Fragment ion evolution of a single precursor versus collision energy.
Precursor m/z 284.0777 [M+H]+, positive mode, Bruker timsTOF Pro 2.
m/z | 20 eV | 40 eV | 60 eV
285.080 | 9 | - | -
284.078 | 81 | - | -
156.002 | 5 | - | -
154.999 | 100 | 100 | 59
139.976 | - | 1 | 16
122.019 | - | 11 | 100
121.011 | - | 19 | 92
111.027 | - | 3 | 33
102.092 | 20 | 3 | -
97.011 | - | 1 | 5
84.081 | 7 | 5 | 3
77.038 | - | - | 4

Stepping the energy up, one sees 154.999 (C7H7S2+) lose its lead to 122.019 (C7H6S+).
What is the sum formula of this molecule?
C13H17NO2S2
Structure, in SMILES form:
C1(O)CCCN(C(=O)C2SCCc3sccc32)C1
